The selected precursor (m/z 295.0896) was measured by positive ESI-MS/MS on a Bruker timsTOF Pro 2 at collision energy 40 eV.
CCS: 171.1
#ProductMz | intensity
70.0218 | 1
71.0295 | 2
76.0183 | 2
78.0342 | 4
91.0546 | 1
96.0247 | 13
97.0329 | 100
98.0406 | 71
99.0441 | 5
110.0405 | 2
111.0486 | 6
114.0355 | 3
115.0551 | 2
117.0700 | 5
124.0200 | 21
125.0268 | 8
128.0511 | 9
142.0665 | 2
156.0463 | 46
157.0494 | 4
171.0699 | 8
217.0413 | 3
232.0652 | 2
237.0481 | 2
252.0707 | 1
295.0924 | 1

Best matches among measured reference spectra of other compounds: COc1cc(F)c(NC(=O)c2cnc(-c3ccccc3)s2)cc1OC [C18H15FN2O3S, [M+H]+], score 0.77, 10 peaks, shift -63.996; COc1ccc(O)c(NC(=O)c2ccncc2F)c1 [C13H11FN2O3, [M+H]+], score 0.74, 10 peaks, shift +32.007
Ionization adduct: [M+H]+
What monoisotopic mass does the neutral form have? 294.0816
Candidate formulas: C14H12F2N2O3 (+2.5 ppm), C12H17F2O4P (-3.2 ppm), C10H16F5O2P (+5.2 ppm), C9H13ClF2N6O (+5.4 ppm), C10H19N2O4PS (+6.8 ppm); 51 CHNOPSFCl formulas within 10 ppm
Elemental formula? C14H12F2N2O3
Deduced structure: c1cncc(F)c1C(=O)Nc1cc(F)c(OC)cc1OC
